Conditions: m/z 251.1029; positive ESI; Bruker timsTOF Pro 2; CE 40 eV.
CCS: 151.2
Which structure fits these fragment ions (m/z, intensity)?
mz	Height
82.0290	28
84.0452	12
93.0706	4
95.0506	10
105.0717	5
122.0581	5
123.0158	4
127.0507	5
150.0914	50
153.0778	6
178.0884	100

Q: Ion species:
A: [M+H]+
Q: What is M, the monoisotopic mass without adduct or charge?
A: 250.0954
Q: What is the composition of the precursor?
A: C12H15N2O4+
Q: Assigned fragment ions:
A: 178.0884 C10H12NO2+; 150.0914 C9H12NO+; 95.0506 C6H7O+; 84.0452 C4H6NO+; 82.0290 C4H4NO+
Q: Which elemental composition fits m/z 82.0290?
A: C4H4NO+
Q: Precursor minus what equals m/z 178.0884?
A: C2H3NO2
Q: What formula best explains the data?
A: C12H14N2O4
Q: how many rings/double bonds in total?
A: 7
Q: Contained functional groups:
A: imide
Q: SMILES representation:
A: C1CCC2C(=O)N(C3CCC(=O)NC3=O)C(=O)C12
